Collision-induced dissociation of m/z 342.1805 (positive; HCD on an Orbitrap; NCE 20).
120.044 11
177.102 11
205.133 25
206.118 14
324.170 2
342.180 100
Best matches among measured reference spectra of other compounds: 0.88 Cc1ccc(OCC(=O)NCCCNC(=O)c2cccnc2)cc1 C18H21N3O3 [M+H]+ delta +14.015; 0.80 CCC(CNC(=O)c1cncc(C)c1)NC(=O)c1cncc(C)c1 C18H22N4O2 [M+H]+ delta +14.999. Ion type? [M+H]+. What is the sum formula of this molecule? C19H23N3O3. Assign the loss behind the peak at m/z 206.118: C7H8N2O. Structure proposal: Cc1cccc(OCC(=O)NCCCNC(=O)c2ccc(C)nc2)c1.
